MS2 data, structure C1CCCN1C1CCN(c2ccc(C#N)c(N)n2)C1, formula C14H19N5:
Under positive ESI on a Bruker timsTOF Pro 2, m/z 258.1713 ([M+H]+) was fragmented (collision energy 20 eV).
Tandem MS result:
124.1123 2 C8H14N+
147.0673 9 C7H7N4+
161.0828 12 C8H9N4+
187.0986 92 C10H11N4+
230.1407 31 C12H16N5+
258.1719 100 C14H20N5+
CCS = 160.1
